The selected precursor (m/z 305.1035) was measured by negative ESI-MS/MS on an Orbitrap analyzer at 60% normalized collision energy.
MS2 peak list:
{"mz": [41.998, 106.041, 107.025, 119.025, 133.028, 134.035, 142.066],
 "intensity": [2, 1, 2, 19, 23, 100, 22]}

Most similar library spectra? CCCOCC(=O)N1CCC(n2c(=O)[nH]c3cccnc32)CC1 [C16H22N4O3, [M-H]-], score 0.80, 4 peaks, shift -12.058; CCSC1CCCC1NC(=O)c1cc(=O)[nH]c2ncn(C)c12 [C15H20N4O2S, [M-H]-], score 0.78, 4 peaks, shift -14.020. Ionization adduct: [M-H]-. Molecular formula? C17H14N4O2. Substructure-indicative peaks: 41.998 = cyanate. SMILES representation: O=c1ccc(-c2noc(CCc3c[nH]c4ccccc34)n2)c[nH]1. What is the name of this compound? 5-{5-[2-(1H-INDOL-3-YL)ETHYL]-1,2,4-OXADIAZOL-3-YL}-1,2-DIHYDROPYRIDIN-2-ONE.
